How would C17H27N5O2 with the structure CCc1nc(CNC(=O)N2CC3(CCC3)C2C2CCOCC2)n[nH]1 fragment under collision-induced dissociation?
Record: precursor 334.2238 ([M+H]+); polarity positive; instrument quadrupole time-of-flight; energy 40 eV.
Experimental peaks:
strong (>30%): 110.0720 [C5H8N3+]
medium (5-30%): 153.0776 [C6H9N4O+] 127.0983 [C5H11N4+] 93.0706 [C7H9+] 91.0550 [C7H7+]
weak (<5%): 128.0828 121.1019 [C9H13+] 119.0860 [C9H11+] 105.0706 [C8H9+] 98.0720 [C4H8N3+] 83.0499 [C5H7O+] 79.0549 [C6H7+]
